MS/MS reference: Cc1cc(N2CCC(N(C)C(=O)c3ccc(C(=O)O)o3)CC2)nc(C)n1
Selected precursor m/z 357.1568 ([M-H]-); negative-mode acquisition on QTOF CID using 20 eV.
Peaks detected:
>30%: m/z 313.167 [C17H21N4O2-]
5-30%: m/z 124.040 [C6H6NO2-]
<5%: m/z 357.157 [C18H21N4O4-], 271.156 [C15H19N4O-]
CCS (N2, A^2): 195.8
